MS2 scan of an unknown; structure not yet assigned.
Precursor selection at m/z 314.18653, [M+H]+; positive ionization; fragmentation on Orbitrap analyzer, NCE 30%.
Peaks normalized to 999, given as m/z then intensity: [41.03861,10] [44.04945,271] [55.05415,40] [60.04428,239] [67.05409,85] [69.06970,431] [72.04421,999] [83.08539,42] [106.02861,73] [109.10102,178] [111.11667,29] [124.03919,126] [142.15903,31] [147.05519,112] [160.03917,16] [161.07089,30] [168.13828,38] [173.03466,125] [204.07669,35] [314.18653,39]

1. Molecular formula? C18H23N3O2
2. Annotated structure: CN(CCC1CCCCC1)C(=O)c1cc(-c2cccnc2)on1
